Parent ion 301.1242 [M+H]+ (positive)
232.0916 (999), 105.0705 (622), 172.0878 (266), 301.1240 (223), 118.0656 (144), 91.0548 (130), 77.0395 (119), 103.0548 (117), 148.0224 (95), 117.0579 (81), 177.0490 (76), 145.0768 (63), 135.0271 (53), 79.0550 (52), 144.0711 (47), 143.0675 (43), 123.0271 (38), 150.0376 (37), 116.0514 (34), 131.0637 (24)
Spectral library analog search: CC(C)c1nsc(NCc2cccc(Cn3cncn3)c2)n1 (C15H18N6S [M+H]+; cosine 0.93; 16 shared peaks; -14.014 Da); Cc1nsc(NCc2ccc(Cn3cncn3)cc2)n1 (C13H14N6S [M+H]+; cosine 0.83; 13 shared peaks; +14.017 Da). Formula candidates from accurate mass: C14H16N6S (+4.0 ppm), C12H18FN4O2P (+5.9 ppm), C11H12N10O (-8.8 ppm); 42 CHNOPSFCl formulas within 10 ppm. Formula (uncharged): C14H16N6S. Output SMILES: CCc1nsc(NCc2cccc(Cn3cncn3)c2)n1. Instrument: Bruker timsTOF Pro 2. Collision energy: 20/40/60 eV combined. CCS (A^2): 162.9.
